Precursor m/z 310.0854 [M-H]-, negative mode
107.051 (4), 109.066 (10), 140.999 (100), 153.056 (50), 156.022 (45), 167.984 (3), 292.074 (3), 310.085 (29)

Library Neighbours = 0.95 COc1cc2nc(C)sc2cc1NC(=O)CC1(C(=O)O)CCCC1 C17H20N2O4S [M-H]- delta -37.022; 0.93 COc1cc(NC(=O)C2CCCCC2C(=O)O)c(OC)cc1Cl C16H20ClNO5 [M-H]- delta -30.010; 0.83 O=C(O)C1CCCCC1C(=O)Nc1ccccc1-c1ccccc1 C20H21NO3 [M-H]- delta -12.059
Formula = C15H18ClNO4
Fragments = 292.074 C15H15ClNO3-; 167.984 C7H3ClNO2-; 156.022 C7H7ClNO-; 153.056 C8H9O3-; 109.066 C7H9O-; 107.051 C7H7O-
Smiles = C1CCCC1(CC(=O)Nc1cc(Cl)ccc1OC)C(=O)O
Instrument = Bruker timsTOF Pro 2
Collision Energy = 20/40/60 eV combined
Ccs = 170.8
